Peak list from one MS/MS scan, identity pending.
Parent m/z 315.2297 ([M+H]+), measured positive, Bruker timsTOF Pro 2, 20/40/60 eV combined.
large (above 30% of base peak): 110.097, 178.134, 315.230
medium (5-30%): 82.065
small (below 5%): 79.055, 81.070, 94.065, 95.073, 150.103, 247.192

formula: C17H26N6
name: 2-[(1H-pyrazol-1-yl)methyl]-1-({5H,6H,7H,8H,9H-[1,2,4]triazolo[4,3-a]azepin-3-yl}methyl)piperidine
smiles: C1CCCN(Cc2nnc3n2CCCCC3)C1Cn1cccn1
